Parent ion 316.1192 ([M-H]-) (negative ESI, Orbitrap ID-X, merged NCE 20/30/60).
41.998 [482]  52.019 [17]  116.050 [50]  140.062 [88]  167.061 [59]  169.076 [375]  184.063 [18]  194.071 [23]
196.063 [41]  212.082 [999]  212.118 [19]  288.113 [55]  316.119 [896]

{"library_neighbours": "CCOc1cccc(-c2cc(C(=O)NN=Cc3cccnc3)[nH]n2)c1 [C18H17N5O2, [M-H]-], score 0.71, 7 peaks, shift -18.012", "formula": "C18H15N5O", "fragments": "212.082 C12H10N3O-; 169.076 C11H9N2-; 41.998 CNO-", "smiles": "C(=NNC(=O)c1[nH]nc2c1CCc1ccccc1-2)c1cccnc1"}
